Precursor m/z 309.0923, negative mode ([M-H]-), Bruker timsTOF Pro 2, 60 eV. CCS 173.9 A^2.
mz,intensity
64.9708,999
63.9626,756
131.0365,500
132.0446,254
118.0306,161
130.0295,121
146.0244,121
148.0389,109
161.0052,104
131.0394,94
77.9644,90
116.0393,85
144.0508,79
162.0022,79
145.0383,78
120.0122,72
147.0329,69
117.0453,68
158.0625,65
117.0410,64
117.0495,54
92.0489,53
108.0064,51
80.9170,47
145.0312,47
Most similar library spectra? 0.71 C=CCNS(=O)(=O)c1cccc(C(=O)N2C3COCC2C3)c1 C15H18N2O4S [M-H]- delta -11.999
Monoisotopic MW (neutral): 310.0987
Which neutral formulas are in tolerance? C14H16ClFN4O (-0.3 ppm), C14H18N2O4S (+2.7 ppm), C17H15ClN4 (+3.4 ppm), C13H21F2O2PS (+9.0 ppm); 56 CHNOPSFCl formulas within 10 ppm
What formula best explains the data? C14H18N2O4S
Write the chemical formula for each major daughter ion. 132.0446 C8H6NO-; 64.9708 HO2S-; 63.9626 O2S-
Give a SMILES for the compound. c1ccc(S(=O)(=O)NCC=C)cc1C(=O)N1CC(OC)C1
